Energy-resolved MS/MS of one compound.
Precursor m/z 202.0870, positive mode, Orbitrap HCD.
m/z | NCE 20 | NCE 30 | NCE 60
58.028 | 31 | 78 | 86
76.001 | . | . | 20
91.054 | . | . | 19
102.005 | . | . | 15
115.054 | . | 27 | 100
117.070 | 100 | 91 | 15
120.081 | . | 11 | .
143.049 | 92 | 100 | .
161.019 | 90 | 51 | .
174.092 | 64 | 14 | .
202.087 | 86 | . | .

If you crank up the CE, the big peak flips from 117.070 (C9H9+) to 115.054 (C9H7+).
ADDUCT	[M+H-H2O]+
FRAGMENTS	174.092 C11H12NO+; 143.049 C10H7O+; 120.081 C8H10N+; 117.070 C9H9+; 115.054 C9H7+; 91.054 C7H7+; 58.028 C2H4NO+
FORMULA	C12H13NO3
SMILES	CN1C(=O)CC(C(=O)O)C1c1ccccc1
